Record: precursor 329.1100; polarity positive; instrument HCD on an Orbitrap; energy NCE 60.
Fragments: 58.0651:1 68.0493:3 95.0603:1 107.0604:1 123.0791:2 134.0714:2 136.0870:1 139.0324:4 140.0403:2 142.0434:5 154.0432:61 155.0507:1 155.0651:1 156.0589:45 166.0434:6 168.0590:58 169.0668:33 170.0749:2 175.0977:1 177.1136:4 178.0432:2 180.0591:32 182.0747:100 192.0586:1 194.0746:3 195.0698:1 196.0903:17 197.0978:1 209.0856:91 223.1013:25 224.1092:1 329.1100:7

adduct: [M+H]+
formula: C13H20N4O2S2
smiles: CSc1nc(C)cc(N2CCN(S(=O)(=O)C3CC3)CC2)n1
